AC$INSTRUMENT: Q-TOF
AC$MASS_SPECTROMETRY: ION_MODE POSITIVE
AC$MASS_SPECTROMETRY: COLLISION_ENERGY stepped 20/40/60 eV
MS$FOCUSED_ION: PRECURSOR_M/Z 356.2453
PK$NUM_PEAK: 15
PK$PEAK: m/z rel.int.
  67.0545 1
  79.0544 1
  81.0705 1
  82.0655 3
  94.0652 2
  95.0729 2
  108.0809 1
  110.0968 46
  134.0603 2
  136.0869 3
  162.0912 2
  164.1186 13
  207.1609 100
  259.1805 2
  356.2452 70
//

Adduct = [M+H]+
Formula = C20H29N5O
Smiles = Cc1nc(C)n(CC2CCCN(CCC(=O)N(C)c3ccccc3)C2)n1
Name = 3-{3-[(3,5-dimethyl-1H-1,2,4-triazol-1-yl)methyl]piperidin-1-yl}-N-methyl-N-phenylpropanamide
